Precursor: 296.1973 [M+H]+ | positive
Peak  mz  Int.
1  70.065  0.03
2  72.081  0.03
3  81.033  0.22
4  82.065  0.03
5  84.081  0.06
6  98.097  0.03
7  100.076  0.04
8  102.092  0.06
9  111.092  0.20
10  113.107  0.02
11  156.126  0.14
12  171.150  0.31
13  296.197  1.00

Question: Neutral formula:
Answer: C15H25N3O3
Question: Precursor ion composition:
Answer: C15H26N3O3+
Question: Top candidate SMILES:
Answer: CC(O)CN1CCN(CC(=O)NCc2ccco2)CC1C
Question: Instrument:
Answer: Bruker timsTOF Pro 2
Question: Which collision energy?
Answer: stepped 20/40/60 eV
Question: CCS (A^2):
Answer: 170.6
